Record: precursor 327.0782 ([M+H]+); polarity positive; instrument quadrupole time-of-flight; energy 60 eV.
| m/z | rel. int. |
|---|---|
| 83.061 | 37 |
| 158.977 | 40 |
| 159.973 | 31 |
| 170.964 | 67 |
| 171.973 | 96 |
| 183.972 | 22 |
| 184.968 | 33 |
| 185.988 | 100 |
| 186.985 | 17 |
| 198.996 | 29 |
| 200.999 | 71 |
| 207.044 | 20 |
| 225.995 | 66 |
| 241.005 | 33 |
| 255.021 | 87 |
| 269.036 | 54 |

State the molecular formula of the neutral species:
C14H16Cl2N4O
Best-matching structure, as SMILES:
Clc1cc(Cl)ccc1-c1nnc(N2CCCOCC2)n1C
Best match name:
4-[5-(2,4-dichlorophenyl)-4-methyl-4H-1,2,4-triazol-3-yl]-1,4-oxazepane
